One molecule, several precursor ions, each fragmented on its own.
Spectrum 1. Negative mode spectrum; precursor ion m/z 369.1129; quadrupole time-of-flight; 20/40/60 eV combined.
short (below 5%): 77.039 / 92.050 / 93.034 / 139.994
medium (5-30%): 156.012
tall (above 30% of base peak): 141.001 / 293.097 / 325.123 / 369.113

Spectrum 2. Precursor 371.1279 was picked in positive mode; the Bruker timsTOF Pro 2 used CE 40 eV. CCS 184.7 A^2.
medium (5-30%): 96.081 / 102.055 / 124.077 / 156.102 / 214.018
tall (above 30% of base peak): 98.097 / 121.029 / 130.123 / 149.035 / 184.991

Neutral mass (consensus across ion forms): 370.1202 from 369.1129 as [M-H]-; 370.1206 from 371.1279 as [M+H]+
Formula: C16H22N2O6S
Fragments: from the [M+H]+ precursor, 214.018 C8H8NO4S+, 184.991 C7H5O4S+, 130.123 C7H16NO+, 121.029 C7H5O2+, 98.097 C6H12N+
Smiles: COCC1CCCN(C(=O)CNS(=O)(=O)c2ccc(C(=O)O)cc2)C1
